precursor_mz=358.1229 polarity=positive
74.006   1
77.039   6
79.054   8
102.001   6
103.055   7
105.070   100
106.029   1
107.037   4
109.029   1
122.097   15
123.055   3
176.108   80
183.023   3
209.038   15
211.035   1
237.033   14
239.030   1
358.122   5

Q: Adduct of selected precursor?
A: [M+H]+
Q: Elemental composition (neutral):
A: C18H19N3O3S
Q: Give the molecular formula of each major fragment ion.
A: 176.108 C11H14NO+; 122.097 C8H12N+; 105.070 C8H9+; 103.055 C8H7+; 102.001 C3H4NOS+; 79.054 C6H7+; 77.039 C6H5+
Q: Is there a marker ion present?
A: 77.039 = phenyl
Q: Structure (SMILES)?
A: Cc1occc1-c1nnc(SCCC(=O)NCCc2ccccc2)o1
Q: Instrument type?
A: Bruker timsTOF Pro 2
Q: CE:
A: stepped 20/40/60 eV
Q: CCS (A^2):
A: 183.0
